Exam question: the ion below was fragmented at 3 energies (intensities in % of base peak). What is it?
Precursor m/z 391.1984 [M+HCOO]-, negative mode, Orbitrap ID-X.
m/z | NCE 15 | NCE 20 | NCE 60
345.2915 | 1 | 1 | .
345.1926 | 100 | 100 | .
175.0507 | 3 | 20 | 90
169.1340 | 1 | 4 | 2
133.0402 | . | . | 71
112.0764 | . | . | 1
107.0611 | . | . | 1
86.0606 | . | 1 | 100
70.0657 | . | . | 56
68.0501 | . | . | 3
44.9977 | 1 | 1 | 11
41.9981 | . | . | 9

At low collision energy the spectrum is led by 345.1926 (C18H25N4O3-); at high energy, 86.0606 (C4H8NO-) takes over.
FORMULA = C18H26N4O3
SMILES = CC(=O)Nc1cccc(NC(=O)N2CCCN(C(=O)C(C)C)CC2)c1
